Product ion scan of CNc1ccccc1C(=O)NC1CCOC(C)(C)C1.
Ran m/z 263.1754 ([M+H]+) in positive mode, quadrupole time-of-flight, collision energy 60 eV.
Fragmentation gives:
Dominant:
77.039 116.050 106.066
Intermediate:
91.054 79.055 89.039 134.061 132.045
Minor:
105.034 91.042 65.040 104.050
